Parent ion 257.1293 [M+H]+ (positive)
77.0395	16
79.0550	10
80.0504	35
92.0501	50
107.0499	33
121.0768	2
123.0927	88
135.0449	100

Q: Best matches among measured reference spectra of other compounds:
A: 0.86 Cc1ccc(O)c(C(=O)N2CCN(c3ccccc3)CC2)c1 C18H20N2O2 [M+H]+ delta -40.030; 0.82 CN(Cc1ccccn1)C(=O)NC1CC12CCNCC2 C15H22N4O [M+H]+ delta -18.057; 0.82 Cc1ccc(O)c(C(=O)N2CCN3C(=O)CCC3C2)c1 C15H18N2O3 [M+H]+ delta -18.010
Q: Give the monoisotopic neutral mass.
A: 256.1212
Q: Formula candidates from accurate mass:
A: C12H17FN2O3 (-1.2 ppm), C15H16N2O2 (+3.3 ppm), C14H21ClO2 (-3.8 ppm), C8H13FN8O (+9.3 ppm); 19 CHNOPSFCl formulas within 10 ppm
Q: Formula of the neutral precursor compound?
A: C15H16N2O2
Q: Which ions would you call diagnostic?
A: 77.0395 = phenyl
Q: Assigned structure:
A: Cc1ccc(O)c(C(=O)N(C)Cc2ccccn2)c1
Q: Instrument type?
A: Bruker timsTOF Pro 2
Q: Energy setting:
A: 40 eV
